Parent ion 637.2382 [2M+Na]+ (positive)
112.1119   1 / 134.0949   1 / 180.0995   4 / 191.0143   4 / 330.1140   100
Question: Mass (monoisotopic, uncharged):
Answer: 307.1242
Question: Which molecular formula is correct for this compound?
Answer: C16H21NO3S
Question: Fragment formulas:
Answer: 330.1140 C16H21NNaO3S+, 180.0995 C8H15NNaO2+
Question: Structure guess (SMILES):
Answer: O=C(O)CN(C(=O)C1CC1c1ccsc1)C1CCCCC1
Question: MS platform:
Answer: Bruker timsTOF Pro 2
Question: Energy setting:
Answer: stepped 20/40/60 eV
Question: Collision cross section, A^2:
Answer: 251.4
